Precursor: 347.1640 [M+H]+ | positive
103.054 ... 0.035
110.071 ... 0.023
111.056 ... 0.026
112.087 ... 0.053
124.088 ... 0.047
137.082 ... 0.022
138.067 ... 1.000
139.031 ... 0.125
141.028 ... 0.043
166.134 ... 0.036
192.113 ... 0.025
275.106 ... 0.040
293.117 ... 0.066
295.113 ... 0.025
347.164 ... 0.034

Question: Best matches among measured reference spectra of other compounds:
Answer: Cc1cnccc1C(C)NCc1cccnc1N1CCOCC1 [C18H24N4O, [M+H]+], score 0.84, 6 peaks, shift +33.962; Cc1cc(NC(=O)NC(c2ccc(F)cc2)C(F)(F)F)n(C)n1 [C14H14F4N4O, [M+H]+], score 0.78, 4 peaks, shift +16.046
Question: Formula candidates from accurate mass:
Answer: C18H23ClN4O (+2.0 ppm), C17H24F2O5 (-7.1 ppm), C13H20F6N4 (-7.2 ppm), C8H18F4N10O (-9.8 ppm); 65 CHNOPSFCl formulas within 10 ppm
Question: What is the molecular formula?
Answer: C18H23ClN4O
Question: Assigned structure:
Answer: Cc1nn(C)c(N)c1C(=O)N(CCc1ccc(Cl)cc1)CC1CC1
Question: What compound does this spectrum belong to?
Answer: 5-amino-N-[2-(4-chlorophenyl)ethyl]-N-(cyclopropylmethyl)-1,3-dimethyl-1H-pyrazole-4-carboxamide
Question: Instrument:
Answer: Bruker timsTOF Pro 2
Question: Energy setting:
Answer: 40 eV
Question: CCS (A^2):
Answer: 177.4
